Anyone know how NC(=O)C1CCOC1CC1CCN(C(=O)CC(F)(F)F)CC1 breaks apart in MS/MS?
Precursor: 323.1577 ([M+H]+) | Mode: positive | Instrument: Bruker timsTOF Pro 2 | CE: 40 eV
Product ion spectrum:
69.0337 29 C4H5O+
79.0544 22 C6H7+
82.0658 36 C5H8N+
91.0549 29
93.0705 55
105.0708 33
107.0860 32 C8H11+
133.1025 31
161.0965 21 C11H13O+
178.1232 25 C11H16NO+
192.0641 28 C8H9F3NO+
196.1338 100
Collision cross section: 160.4
